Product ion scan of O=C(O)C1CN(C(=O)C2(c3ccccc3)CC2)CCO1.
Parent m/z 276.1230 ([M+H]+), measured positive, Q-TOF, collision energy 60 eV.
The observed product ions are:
117.0705[29] 115.0547[100] 91.0544[65]
